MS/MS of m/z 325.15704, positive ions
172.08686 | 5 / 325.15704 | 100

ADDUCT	[M+H]+
FORMULA	C17H17FN6
SMILES	N#Cc1cccc(N2CCN(c3ncnc(C4CC4)c3F)CC2)n1
INSTRUMENT	Orbitrap ID-X
COLLISION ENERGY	NCE 20%
